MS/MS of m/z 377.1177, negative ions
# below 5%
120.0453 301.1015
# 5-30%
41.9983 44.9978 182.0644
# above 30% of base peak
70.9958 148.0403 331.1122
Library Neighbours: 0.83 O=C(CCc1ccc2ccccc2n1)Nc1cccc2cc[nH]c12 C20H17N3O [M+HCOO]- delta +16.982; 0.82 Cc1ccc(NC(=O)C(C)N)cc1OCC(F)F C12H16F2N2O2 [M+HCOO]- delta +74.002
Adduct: [M+HCOO]-
Neutral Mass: 332.1195
Formula: C17H20N2O3S
Fragments: 331.1122 C17H19N2O3S-; 182.0644 C9H12NOS-; 148.0403 C8H6NO2-; 41.9983 CNO-
Smiles: Cc1nc(C2CCCOC2)sc1C(=O)NCc1cccc(O)c1
Instrument: Orbitrap ID-X, MSn scans merged into one pseudo-MS2
Collision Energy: merged NCE 15/20/40/60
